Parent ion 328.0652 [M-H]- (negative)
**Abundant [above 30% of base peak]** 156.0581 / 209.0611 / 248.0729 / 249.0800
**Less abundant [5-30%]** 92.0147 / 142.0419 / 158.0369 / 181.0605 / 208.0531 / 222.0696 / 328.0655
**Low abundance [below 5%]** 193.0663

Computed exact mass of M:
329.0722
Which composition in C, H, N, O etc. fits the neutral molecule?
C17H15NO4S
Main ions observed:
156.0581 C11H8O-, 142.0419 C10H6O-
What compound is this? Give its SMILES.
COc1ccc2cc(S(=O)(=O)Nc3cccc(O)c3)ccc2c1
MS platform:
Bruker timsTOF Pro 2
Energy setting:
40 eV
Collision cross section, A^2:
179.6
